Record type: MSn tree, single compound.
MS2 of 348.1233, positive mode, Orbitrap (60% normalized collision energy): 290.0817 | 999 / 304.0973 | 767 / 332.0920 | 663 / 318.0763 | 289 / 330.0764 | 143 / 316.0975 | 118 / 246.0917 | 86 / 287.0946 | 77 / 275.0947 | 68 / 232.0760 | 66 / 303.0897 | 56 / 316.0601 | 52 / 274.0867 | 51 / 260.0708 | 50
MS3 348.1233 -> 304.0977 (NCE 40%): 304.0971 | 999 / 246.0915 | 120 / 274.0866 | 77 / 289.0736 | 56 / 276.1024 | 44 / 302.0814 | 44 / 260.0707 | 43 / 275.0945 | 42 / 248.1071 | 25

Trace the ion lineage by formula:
C21H18NO4+ -(C2H4O)-> C19H14NO3+
Adduct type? [M]+
Which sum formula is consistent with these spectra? C21H18NO4+
State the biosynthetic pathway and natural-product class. Alkaloids / Tyrosine alkaloids / Isoquinoline alkaloids
Name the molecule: chelerythrine
Top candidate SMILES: COc1ccc2c(c[n+](C)c3c4cc5c(cc4ccc23)OCO5)c1OC
